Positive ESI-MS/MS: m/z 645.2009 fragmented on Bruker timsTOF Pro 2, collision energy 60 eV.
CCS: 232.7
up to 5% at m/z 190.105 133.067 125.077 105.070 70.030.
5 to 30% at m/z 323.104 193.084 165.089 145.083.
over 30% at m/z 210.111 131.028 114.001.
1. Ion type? [2M+H]+
2. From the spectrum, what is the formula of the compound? C13H17F3N2O2S
3. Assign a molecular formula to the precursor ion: C26H35F6N4O4S2+
4. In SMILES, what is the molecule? O=C(CC1CCC(C(F)(F)F)CC1)NCc1csc(=O)[nH]1
